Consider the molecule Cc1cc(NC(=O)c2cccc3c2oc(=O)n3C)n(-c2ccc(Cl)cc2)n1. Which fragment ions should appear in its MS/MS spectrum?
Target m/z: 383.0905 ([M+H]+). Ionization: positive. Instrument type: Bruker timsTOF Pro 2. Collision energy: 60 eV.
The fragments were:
92.0500	13	C6H6N+
93.0342	5
120.0450	100	C7H6NO+
148.0400	22	C8H6NO2+
176.0350	73	C9H6NO3+
CCS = 184.5
